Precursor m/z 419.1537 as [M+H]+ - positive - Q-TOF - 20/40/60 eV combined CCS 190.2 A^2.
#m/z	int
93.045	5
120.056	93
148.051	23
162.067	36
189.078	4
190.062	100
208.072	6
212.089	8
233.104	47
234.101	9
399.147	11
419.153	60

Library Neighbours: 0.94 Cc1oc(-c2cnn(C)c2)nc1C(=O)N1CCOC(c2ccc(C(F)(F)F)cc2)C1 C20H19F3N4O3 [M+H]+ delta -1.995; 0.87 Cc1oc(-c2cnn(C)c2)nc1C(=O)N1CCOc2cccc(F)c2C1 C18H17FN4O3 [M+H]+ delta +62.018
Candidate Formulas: C20H20F2N4O4 (+2.8 ppm), C20H21ClF2N6 (-4.8 ppm), C22H27Cl2F3 (+5.3 ppm), C18H28FN2O4PS (-6.5 ppm), C26H26OS2 (+9.4 ppm); 188 CHNOPSFCl formulas within 10 ppm
Formula: C20H20F2N4O4
Fragments: 399.147 C20H20FN4O4+, 233.104 C11H13N4O2+, 212.089 C11H12F2NO+, 189.078 C9H9N4O+, 148.051 C7H6N3O+, 120.056 C6H6N3+, 93.045 C5H5N2+
Neutral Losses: FH (hydrogen fluoride) to 399.147
Groups: amide; benzene ring; morpholine; pyrazole
Smiles: Cc1oc(-c2cnn(C)c2)nc1C(=O)N1CCOC(c2cccc(OC(F)F)c2)C1
